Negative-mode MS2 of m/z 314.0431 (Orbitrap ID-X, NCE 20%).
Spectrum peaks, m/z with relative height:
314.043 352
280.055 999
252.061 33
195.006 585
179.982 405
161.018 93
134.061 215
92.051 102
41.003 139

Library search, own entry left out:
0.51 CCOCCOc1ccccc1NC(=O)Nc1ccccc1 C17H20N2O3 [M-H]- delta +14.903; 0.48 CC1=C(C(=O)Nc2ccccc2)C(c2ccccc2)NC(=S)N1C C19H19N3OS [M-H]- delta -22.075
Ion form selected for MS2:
[M-H]-
Formula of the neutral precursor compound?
C15H13N3OS2
Report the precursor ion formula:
C15H12N3OS2-
Give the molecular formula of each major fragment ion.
195.006 C8H7N2S2-, 179.982 C7H4N2S2-, 134.061 C8H8NO-, 92.051 C6H6N-, 41.003 C2HO-
Structure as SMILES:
O=C(CSCc1ccc2nsnc2c1)Nc1ccccc1
